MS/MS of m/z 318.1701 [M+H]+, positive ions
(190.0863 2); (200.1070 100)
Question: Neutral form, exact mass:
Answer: 317.1627
Question: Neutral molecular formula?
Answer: C18H23NO4
Question: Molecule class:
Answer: Organoheterocyclic compounds > Indoles and derivatives
Question: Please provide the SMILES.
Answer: CCCN1C(=O)C(O)(C2COC(C)(C)CC2=O)c2ccccc21
Question: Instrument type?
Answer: Orbitrap ID-X
Question: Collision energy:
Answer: NCE 20%
